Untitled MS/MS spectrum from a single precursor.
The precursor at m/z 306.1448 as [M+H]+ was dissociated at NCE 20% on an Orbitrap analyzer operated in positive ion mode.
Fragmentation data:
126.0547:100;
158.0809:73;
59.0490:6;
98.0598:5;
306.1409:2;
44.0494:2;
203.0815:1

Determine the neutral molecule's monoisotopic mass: 305.1376. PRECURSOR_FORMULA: C15H20N3O4+. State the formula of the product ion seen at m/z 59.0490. C3H7O+. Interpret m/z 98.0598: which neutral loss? C10H12N2O3. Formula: C15H19N3O4. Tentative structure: COCCNC(=O)CCc1nc(-c2ccc(OC)cc2)no1. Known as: N-(2-methoxyethyl)-3-[3-(4-methoxyphenyl)-1,2,4-oxadiazol-5-yl]propanamide.
